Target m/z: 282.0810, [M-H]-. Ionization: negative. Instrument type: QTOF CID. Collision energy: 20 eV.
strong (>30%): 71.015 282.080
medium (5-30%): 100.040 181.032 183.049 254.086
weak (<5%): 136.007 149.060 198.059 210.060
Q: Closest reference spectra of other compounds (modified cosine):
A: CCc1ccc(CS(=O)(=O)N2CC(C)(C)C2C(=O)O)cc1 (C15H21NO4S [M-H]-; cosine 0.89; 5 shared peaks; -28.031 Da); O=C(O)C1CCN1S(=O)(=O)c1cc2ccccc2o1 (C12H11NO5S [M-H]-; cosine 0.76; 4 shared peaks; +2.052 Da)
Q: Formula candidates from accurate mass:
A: C13H17NO4S (+1.6 ppm), C14H13N5S (-3.1 ppm), C9H16F2N3O3P (-5.2 ppm), C9H17NO9 (-7.3 ppm); 26 CHNOPSFCl formulas within 10 ppm
Q: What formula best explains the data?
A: C13H17NO4S
Q: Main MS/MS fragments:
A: 254.086 C12H16NO3S-, 100.040 C4H6NO2-, 71.015 C3H3O2-
Q: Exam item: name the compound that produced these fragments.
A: 1-[(2,6-dimethylphenyl)methanesulfonyl]azetidine-2-carboxylic acid
Q: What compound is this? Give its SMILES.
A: C1(C(=O)O)CCN1S(=O)(=O)Cc1c(C)cccc1C
